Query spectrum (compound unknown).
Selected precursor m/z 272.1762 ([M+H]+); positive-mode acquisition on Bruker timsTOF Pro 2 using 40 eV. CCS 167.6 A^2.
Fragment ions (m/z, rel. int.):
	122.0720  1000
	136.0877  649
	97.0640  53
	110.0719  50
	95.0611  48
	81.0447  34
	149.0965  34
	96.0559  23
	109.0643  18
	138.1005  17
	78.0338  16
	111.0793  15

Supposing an [M+H]+ ion, M works out to 272.1762 - 1.0073 = 271.1689 Da.
formula_candidates=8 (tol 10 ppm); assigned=C16H21N3O; error=+1.7 ppm; rdbe=8
MS2 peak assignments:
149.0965 C10H13O+, loss of C6H9N3
136.0877 C7H10N3+, loss of C9H12O
122.0720 C6H8N3+, loss of C10H14O
110.0719 C5H8N3+, loss of C11H14O
81.0447 C4H5N2+, loss of C12H17NO
Substructures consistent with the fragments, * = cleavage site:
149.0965 *COc1c(C)ccc(C)c1C
136.0877 *Cc1nnc(C)n1C1CC1
122.0720 *c1nnc(C)n1C1CC1
110.0719 *c1nnc(*)n1C1CC1
Everything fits Cc1ccc(C)c(OCc2nnc(C)n2C2CC2)c1C, a C16H21N3O molecule.
